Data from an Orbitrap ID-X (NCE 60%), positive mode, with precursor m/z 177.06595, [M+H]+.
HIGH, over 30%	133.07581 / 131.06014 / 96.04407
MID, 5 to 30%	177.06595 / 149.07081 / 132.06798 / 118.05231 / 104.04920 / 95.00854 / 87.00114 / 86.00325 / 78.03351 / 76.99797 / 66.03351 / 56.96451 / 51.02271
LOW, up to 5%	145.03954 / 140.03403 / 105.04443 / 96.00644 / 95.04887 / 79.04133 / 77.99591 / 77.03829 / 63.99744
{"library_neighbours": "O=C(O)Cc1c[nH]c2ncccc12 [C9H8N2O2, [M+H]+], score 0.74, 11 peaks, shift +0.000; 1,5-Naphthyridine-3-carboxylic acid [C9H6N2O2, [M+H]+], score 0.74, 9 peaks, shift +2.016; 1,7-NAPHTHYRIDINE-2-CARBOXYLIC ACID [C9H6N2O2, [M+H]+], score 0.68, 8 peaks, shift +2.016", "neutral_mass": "176.0586", "candidate_formulas": "C9H8N2O2 (+0.5 ppm)", "formula": "C9H8N2O2", "neutral_losses": "CO (carbon monoxide) to 149.07081, CO2 (carbon dioxide) to 133.07581, CH2O2 (formic acid (or H2O + CO)) to 131.06014", "rdbe": "7", "groups": "carboxylic acid, pyridine, imidazole", "smiles": "Cc1cnc2cc(C(=O)O)ccn12", "name": "3-METHYLIMIDAZO[1,2-A]PYRIDINE-7-CARBOXYLIC ACID"}
